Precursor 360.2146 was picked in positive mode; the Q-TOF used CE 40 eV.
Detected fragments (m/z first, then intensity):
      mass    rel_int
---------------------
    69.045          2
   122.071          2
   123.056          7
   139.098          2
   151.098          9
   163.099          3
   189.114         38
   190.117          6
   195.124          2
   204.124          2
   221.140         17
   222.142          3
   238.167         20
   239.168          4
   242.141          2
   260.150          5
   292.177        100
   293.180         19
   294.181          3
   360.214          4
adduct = [M+H]+
neutral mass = 359.2070
precursor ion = C17H26N7O2+
fragments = 292.177 C14H22N5O2+; 260.150 C13H18N5O+; 238.167 C11H20N5O+; 221.140 C11H17N4O+; 189.114 C10H13N4+; 163.099 C8H11N4+; 151.098 C7H11N4+; 123.056 C6H7N2O+
formula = C17H25N7O2
rdbe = 9
groups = amide; methoxy; aniline nitrogen; pyrrolidine; pyrazole; pyrimidine
smiles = COC1CN(c2ccnc(N(C)C)n2)CC1NC(=O)CCn1cccn1
